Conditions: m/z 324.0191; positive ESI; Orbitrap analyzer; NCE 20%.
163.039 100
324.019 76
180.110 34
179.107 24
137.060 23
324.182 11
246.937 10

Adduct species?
[M+H]+
Determine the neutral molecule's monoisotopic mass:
323.0116
What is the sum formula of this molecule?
C15H11Cl2NO3
Major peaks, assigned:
163.039 C9H7O3+, 137.060 C8H9O2+
What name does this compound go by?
N-(3,5-dichlorophenyl)-2,3-dihydro-1,4-benzodioxine-6-carboxamide
Assigned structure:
O=C(Nc1cc(Cl)cc(Cl)c1)c1ccc2c(c1)OCCO2
